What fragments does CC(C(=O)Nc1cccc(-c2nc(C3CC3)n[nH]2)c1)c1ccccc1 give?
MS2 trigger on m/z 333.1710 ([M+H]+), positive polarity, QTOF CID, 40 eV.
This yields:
MZ|height %
77.040|2
79.056|3
103.055|3
105.071|60
119.061|5
134.072|4
173.092|4
200.106|14
201.114|100
227.094|4
333.173|22
